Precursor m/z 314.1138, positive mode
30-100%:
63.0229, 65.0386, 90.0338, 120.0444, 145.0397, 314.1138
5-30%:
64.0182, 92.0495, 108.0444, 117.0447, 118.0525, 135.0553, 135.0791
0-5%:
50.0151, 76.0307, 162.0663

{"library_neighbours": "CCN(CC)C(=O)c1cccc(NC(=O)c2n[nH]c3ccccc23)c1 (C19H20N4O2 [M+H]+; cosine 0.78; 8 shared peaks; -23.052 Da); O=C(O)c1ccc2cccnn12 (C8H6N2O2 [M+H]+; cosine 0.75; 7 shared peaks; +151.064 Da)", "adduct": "[M+H]+", "formula": "C16H15N3O4", "precursor_ion": "C16H16N3O4+", "class": "Depsides and depsidones", "groups": "carboxylic acid; ester; guanidine; benzene ring", "smiles": "NC(N)=Nc1ccc(C(=O)Oc2ccc(CC(=O)O)cc2)cc1", "instrument": "Orbitrap ID-X, MSn scans merged into one pseudo-MS2", "collision_energy": "merged NCE 20/40/45/60"}
